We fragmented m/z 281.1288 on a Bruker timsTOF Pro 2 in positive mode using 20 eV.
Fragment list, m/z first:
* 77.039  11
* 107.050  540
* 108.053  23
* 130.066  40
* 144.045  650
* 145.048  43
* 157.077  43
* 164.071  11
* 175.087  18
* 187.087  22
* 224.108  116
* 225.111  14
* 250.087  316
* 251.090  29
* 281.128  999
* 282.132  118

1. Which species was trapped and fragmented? [M+H]+
2. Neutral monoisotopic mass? 280.1212
3. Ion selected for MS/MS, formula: C17H17N2O2+
4. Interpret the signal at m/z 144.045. C9H6NO+
5. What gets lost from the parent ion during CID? CH5N (methylamine) to 250.087
6. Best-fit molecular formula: C17H16N2O2
7. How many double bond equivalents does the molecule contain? 11
8. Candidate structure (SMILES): CN(Cc1cccc(O)c1)C(=O)c1cccc2[nH]ccc12
